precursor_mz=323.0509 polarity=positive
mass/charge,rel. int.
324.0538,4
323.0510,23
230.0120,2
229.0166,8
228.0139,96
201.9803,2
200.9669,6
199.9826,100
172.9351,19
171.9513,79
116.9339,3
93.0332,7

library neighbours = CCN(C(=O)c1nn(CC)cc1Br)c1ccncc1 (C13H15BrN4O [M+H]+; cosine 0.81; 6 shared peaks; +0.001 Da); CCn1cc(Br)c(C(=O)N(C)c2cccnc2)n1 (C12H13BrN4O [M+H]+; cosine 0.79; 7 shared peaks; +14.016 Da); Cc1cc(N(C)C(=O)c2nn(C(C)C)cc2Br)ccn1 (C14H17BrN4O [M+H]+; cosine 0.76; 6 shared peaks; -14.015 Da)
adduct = [M+H]+
neutral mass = 322.0429
formula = C13H15BrN4O
fragments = 228.0139 C8H11BrN3+; 200.9669 C6H6BrN2O+; 199.9826 C6H7BrN3+; 172.9351 C4H2BrN2O+
name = 4-bromo-N,1-diethyl-N-(pyridin-4-yl)-1H-pyrazole-5-carboxamide
smiles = n1cc(Br)c(C(=O)N(CC)c2ccncc2)n1CC
instrument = Bruker timsTOF Pro 2
collision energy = stepped 20/40/60 eV
ccs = 163.4
